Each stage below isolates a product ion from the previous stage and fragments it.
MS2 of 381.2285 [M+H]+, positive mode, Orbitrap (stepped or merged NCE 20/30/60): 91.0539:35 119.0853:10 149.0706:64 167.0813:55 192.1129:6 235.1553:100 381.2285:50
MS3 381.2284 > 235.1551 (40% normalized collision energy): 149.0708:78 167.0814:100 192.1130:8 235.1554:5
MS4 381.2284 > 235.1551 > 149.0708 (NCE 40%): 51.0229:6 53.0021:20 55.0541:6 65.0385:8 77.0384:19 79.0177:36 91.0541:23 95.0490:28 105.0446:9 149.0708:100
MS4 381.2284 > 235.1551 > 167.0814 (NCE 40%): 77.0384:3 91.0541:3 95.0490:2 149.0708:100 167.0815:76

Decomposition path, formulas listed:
C22H29N4O2+ -(C10H10O)-> C12H19N4O+ -(C4H10N2)-> C8H9N2O+
Formula	C22H28N4O2
Smiles	CCC(C(=O)N1CCN(C(=O)c2cc3n(n2)CCCC3)CC1)c1ccccc1
